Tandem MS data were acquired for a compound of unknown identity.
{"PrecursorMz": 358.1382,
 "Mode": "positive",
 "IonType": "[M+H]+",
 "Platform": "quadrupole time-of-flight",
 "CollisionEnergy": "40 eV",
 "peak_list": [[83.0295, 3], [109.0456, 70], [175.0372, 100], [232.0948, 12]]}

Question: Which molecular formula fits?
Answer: C16H18F3N3O3
Question: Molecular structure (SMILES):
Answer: CCC(NCc1ccccc1OC(F)(F)F)C(=O)Nc1cc(C)on1
